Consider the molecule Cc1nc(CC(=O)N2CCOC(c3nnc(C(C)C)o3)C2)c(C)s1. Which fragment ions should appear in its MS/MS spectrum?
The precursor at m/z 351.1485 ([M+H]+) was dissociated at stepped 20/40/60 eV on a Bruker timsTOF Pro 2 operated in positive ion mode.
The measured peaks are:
# low (≤ 5 %)
72.0443 [C3H6NO+]	87.0061	127.0872 [C6H11N2O+]	128.0331	128.0824 [C5H10N3O+]	156.0296	239.0844 [C11H15N2O2S+]
# mid (5–30 %)
86.0600 [C4H8NO+]	113.0714 [C5H9N2O+]	169.0975 [C8H13N2O2+]	197.0748 [C9H13N2OS+]
# high (> 30 %)
85.0105	126.0377 [C6H8NS+]	154.0327 [C7H8NOS+]	198.1244 [C9H16N3O2+]	351.1494 [C16H23N4O3S+]
Collision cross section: 178.4
